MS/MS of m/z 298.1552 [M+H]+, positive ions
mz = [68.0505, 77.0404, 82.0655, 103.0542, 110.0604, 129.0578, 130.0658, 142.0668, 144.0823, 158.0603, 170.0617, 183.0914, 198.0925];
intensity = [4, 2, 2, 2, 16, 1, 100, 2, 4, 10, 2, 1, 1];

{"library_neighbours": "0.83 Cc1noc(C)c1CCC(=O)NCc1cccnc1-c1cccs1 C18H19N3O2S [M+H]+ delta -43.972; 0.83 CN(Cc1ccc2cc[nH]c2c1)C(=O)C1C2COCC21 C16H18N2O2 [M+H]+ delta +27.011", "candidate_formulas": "C17H19N3O2 (+0.7 ppm), C10H19N9S (-1.6 ppm), C14H23ClF3N (+2.7 ppm), C13H25ClFNO3 (-9.3 ppm); 23 CHNOPSFCl formulas within 10 ppm", "formula": "C17H19N3O2", "smiles": "Cc1noc(C)c1CN(C)C(=O)Cc1c[nH]c2ccccc12", "instrument": "Bruker timsTOF Pro 2", "collision_energy": "40 eV", "ccs": "239.2"}
